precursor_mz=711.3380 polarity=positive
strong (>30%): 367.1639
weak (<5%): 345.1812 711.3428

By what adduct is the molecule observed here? [2M+Na]+. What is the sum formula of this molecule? C19H24N2O4. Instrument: Bruker timsTOF Pro 2. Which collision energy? stepped 20/40/60 eV. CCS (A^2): 276.7.
